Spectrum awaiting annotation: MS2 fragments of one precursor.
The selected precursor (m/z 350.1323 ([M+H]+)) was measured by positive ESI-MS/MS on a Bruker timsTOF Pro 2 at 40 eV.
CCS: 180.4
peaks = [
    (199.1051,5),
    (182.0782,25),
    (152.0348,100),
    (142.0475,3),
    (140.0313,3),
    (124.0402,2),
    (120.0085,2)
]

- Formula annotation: C17H17F2N3O3
- Compound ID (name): N-[1-(2,6-difluorophenyl)pyrrolidin-3-yl]-4-methoxy-6-oxo-1,6-dihydropyridine-3-carboxamide
- Tentative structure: COc1cc(=O)[nH]cc1C(=O)NC1CCN(c2c(F)cccc2F)C1
